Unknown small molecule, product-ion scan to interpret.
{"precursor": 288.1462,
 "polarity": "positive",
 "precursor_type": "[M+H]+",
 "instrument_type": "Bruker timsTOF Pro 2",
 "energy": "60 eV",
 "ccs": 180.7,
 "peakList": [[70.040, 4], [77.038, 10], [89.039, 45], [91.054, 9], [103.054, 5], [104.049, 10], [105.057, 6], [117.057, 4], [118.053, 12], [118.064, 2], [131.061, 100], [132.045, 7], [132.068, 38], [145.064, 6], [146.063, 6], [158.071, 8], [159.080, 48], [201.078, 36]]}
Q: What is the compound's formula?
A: C14H17N5O2
Q: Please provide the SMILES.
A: O=C(NCc1ccc(-n2cncn2)cc1)N1CCOCC1
